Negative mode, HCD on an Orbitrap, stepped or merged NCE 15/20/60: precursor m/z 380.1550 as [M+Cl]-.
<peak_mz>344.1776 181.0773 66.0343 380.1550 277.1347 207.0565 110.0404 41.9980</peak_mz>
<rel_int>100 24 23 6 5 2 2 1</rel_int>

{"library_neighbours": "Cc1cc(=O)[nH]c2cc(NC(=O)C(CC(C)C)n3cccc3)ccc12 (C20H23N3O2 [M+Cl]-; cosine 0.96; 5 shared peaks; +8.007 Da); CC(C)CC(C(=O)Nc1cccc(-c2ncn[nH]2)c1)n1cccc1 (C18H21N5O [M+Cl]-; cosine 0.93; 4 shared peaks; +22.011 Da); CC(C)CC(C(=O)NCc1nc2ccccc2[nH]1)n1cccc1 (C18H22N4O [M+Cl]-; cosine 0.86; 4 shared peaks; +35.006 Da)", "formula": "C19H24FN3O2", "groups": "amide; benzene ring; aryl fluoride", "smiles": "CC(C)CC(C(=O)Nc1ccc(F)c(C(=O)N(C)C)c1)n1cccc1"}
